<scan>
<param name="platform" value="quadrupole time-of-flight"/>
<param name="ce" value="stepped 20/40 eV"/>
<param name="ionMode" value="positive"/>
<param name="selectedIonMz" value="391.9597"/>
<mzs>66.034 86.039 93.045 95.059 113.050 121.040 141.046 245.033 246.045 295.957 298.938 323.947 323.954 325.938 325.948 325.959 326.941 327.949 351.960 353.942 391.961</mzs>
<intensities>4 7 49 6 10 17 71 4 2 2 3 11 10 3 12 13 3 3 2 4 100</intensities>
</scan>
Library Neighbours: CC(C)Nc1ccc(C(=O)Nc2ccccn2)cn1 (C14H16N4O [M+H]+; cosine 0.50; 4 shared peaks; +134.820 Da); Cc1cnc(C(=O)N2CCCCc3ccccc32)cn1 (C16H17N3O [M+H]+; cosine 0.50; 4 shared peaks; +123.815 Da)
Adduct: [M+H]+
Neutral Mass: 390.9535
Formula: C13H9BrClF2N3O2
Precursor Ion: C13H10BrClF2N3O2+
Fragments: 121.040 C6H5N2O+, 95.059 C5H7N2+, 93.045 C5H5N2+
Smiles: Cc1cnc(C(=O)Nc2cc(Cl)cc(Br)c2OC(F)F)cn1
